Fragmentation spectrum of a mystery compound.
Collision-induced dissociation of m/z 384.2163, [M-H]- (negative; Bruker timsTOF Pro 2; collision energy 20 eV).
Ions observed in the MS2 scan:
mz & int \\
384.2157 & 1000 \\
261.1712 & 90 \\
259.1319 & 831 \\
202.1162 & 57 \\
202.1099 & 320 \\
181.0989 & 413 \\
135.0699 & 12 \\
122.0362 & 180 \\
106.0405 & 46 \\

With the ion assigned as [M-H]-, the free molecule has mass 384.2163 + 1.0073 = 385.2236.
Accurate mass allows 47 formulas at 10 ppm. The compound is C19H27N7O2 (+2.5 ppm, 10 rings plus double bonds).
Working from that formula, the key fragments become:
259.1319 C12H15N6O-, loss of C7H11NO
202.1099 C10H12N5-, loss of C9H14N2O2
181.0989 C9H13N2O2-, loss of C10H13N5
122.0362 C5H4N3O-, loss of C14H22N4O
106.0405 C5H4N3-, loss of C14H22N4O2
Substructure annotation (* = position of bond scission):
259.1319 *NCC(=O)Nc1cc(C)nn1-c1nc(C)cc(C)n1
202.1099 *Nc1cc(C)nn1-c1nc(C)cc(C)n1
181.0989 *C(=O)CNC1CCCCC1C(N)=O
122.0362 *C(=O)Nc1cc(C)nn1*
Everything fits Cc1cc(C)nc(-n2nc(C)cc2NC(=O)CNC2CCCCC2C(N)=O)n1, a C19H27N7O2 molecule.
